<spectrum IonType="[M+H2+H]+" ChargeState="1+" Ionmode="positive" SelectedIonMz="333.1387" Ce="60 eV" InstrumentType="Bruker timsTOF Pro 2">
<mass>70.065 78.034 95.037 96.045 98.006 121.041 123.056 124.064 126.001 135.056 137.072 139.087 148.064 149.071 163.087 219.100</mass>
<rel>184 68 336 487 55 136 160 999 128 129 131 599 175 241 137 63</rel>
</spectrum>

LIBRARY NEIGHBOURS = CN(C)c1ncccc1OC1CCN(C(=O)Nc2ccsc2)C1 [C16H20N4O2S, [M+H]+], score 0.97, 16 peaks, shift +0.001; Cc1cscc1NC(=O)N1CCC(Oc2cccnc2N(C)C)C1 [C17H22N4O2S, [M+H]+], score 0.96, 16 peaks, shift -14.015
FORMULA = C15H23ClN2O2S
FRAGMENTS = 139.087 C7H11N2O+; 137.072 C7H9N2O+; 126.001 C5H4NOS+; 124.064 C6H8N2O+; 123.056 C6H7N2O+; 96.045 C5H6NO+; 78.034 C5H4N+; 70.065 C4H8N+
SMILES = CC(C)(C)C(O)CN1CCN(C(=O)c2ccc(Cl)s2)CC1
